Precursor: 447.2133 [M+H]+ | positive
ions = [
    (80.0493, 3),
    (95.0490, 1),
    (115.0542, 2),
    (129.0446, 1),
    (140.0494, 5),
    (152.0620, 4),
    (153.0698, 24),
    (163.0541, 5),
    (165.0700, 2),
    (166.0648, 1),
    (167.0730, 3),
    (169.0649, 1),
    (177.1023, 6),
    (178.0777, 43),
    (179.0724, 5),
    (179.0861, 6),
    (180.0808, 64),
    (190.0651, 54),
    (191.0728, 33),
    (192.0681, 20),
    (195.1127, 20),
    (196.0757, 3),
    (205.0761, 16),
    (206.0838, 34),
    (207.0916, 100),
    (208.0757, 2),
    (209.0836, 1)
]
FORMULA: C24H26N6O3
FRAGMENTS: 207.0916 C14H11N2+, 206.0838 C14H10N2+, 205.0761 C14H9N2+, 195.1127 C10H15N2O2+, 177.1023 C10H13N2O+, 163.0541 C13H7+, 153.0698 C12H9+, 152.0620 C12H8+
NAME: Olmesartan
SMILES: CCCc1nc(C(C)(C)O)c(C(=O)O)n1Cc1ccc(-c2ccccc2-c2nn[nH]n2)cc1
INSTRUMENT: Orbitrap ID-X
COLLISION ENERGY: NCE 60
